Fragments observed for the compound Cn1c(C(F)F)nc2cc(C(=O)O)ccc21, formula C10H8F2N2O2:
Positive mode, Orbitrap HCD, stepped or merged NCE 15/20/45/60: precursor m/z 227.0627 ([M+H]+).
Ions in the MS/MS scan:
Big peaks (over 30%): [227.063]
Mid-size peaks (5 to 30%): [92.049 / 133.076 / 143.060 / 177.066 / 187.050 / 207.056]
Small peaks (up to 5%): [65.038 / 90.034 / 116.049 / 131.060 / 159.055 / 163.067 / 181.057]
